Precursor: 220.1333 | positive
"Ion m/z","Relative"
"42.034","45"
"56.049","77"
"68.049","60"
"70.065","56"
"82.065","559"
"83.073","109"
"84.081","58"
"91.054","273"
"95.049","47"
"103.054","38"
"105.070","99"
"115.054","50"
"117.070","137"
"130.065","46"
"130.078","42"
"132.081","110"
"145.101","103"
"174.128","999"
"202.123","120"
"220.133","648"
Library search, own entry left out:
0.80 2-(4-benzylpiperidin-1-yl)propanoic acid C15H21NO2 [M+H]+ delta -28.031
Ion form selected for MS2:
[M+H]+
How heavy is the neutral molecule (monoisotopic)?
219.1259
Which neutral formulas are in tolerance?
C13H17NO2 (+0.4 ppm), C6H17N7S (-2.7 ppm), C8H18ClN5 (+4.3 ppm), C10H18FNO3 (-4.8 ppm)
Which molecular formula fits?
C13H17NO2
What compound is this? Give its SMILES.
O=C(O)C(c1ccccc1)C1CCNCC1
Library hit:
a-Phenyl-4-piperidineacetic acid
Instrument:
Orbitrap ID-X, MSn scans merged into one pseudo-MS2
Collision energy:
stepped or merged NCE 20/30/40/60
